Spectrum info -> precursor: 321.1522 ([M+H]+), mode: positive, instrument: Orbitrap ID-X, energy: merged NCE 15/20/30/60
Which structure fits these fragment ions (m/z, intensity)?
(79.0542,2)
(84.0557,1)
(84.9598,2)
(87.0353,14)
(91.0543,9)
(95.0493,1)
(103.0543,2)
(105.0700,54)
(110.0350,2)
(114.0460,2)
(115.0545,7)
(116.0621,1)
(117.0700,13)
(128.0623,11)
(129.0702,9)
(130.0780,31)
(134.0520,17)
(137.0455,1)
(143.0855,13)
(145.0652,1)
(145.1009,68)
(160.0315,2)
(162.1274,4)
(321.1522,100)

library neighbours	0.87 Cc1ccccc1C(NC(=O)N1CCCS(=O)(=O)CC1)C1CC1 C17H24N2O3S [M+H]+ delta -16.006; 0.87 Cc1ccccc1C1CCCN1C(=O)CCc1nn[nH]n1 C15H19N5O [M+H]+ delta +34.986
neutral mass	320.1449
formula	C16H18F2N4O
precursor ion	C16H19F2N4O+
smiles	Cc1ccccc1CC1CN(C(=O)Nc2cnn(C(F)F)c2)C1
